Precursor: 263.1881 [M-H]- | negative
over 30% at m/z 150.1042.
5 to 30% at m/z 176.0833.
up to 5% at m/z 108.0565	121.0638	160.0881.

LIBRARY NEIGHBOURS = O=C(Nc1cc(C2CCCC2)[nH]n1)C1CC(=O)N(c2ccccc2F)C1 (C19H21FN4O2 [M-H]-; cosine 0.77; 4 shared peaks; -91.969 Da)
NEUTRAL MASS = 264.1950
FORMULA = C14H24N4O
SMILES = CCN(CC)CC(=O)Nc1cc(C2CCCC2)[nH]n1
INSTRUMENT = Bruker timsTOF Pro 2
COLLISION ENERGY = 40 eV
CCS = 173.1
